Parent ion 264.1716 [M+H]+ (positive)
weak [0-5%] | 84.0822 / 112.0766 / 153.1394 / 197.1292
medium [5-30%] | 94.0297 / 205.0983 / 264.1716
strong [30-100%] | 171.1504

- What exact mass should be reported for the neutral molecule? 263.1634
- Molecular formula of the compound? C14H21N3O2
- Translate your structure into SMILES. CCCNC(=O)C1CCCN(C(=O)c2cc[nH]c2)C1
- Which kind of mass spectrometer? Bruker timsTOF Pro 2
- Energy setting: 20 eV
